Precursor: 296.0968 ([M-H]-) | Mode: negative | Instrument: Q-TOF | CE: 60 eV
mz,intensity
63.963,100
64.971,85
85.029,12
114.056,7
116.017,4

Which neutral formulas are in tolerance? C14H19NO4S (+2.0 ppm), C15H12FN5O (+5.0 ppm), C10H12F5N5 (+9.4 ppm), C14H16FNO5 (+9.5 ppm); 30 CHNOPSFCl formulas within 10 ppm
Anyone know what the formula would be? C14H19NO4S
Assign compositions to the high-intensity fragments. 116.017 C4H6NOS-; 114.056 C5H8NO2-; 85.029 C4H5O2-; 64.971 HO2S-; 63.963 O2S-
In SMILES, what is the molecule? CC(CS(=O)(=O)N1CC(C)(C(=O)O)C1)c1ccccc1
